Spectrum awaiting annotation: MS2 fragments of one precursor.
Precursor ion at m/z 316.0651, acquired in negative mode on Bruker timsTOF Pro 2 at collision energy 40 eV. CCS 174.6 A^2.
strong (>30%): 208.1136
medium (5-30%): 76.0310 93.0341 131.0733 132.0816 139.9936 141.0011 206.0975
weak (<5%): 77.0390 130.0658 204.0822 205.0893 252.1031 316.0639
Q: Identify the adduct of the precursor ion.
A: [M-H]-
Q: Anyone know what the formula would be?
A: C16H15NO4S
Q: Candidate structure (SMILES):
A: S(=O)(=O)(Nc1ccc2c(c1)CCC2)c1ccc(C(=O)O)cc1
